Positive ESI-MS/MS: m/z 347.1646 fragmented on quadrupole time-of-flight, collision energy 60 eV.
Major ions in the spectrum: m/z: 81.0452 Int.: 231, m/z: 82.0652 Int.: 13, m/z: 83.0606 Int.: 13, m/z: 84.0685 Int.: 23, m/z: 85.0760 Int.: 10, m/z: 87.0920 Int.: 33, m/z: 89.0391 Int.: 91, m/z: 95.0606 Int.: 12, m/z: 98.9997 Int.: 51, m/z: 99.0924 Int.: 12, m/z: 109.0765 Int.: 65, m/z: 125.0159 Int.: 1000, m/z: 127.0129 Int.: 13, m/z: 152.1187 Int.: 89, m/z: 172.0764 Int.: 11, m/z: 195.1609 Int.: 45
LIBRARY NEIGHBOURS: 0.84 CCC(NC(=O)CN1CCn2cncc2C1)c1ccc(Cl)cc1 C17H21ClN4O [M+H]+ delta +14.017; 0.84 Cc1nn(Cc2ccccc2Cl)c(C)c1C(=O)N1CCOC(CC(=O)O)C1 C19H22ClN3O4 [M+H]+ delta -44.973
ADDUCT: [M+H]+
NEUTRAL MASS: 346.1560
CANDIDATE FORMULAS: C18H23ClN4O (+3.7 ppm), C18H22F4O2 (+5.0 ppm), C18H31ClS2 (+5.1 ppm), C9H27N6O4PS (+6.1 ppm), C15H29ClF2O2S (+8.2 ppm); 62 CHNOPSFCl formulas within 10 ppm
FORMULA: C18H23ClN4O
PRECURSOR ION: C18H24ClN4O+
DIAGNOSTIC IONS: 125.0159 = chlorobenzyl
GROUPS: amide; tertiary amine; benzene ring; piperazine; pyrazole; aryl chloride
SMILES: O=C(Cc1ccccc1Cl)N1CCN(CCCc2cn[nH]c2)CC1
